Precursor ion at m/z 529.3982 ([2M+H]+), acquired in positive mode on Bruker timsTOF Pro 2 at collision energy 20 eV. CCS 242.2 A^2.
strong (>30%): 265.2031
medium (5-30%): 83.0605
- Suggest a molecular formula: C14H24N4O
- Major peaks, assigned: 265.2031 C14H25N4O+; 83.0605 C4H7N2+
- What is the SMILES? N(CC1CCC(C)CC1)C(=O)NCc1c[nH]nc1C
